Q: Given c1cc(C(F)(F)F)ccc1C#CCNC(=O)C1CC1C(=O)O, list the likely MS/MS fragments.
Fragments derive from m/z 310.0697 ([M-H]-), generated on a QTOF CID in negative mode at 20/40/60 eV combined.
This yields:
m/z,Abund (%)
111.0084,14
159.0428,21
185.0225,18
223.0741,22
239.0689,14
266.0806,74
267.0637,37
310.0701,100
CCS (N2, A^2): 168.8
